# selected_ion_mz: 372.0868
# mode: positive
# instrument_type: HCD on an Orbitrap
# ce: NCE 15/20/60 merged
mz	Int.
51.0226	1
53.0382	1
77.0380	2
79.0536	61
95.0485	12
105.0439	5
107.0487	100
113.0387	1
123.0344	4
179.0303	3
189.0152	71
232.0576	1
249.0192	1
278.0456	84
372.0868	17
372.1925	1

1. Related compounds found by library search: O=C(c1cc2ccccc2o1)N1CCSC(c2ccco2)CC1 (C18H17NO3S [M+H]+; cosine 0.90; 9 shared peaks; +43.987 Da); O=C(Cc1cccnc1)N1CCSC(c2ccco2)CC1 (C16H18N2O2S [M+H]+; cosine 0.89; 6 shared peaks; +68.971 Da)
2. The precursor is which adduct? [M+H]+
3. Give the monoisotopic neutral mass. 371.0803
4. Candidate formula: C17H16F3NO3S
5. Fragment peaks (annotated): 278.0456 C11H11F3NO2S+; 107.0487 C7H7O+; 95.0485 C6H7O+; 79.0536 C6H7+
6. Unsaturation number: 9
7. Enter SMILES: O=C(c1cccc(OC(F)(F)F)c1)N1CCSC(c2ccco2)CC1
